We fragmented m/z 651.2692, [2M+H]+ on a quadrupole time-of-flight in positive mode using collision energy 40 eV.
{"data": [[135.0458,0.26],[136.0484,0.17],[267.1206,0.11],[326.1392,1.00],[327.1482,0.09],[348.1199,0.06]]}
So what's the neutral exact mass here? 325.1314
Deduce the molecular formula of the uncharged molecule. C19H19NO4
MS2 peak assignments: 326.1392 C19H20NO4+; 135.0458 C8H7O2+
Which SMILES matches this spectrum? COC(=O)C1CCN(C(=O)c2ccoc2C2CC2)c2ccccc21
Assigned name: methyl 1-(2-cyclopropylfuran-3-carbonyl)-1,2,3,4-tetrahydroquinoline-4-carboxylate
